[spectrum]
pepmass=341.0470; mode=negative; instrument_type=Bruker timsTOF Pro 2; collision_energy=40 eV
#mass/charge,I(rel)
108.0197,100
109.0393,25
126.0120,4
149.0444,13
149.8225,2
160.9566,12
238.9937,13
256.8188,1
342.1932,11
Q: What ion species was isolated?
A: [M-H]-
Q: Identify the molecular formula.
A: C15H16Cl2N2O3
Q: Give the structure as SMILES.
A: O=C1CCC(C(=O)NC2CCCOc3c2ccc(Cl)c3Cl)N1
